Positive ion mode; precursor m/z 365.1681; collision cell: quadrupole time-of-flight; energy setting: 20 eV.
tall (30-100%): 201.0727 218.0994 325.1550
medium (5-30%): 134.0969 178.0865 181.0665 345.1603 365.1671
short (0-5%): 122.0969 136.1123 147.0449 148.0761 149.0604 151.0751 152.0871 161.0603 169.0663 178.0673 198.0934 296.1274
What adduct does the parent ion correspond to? [M+H]+
So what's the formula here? C19H22F2N2O3
Predicted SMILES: COc1cc(CCNC(=O)Nc2ccc(C)cc2C)ccc1OC(F)F
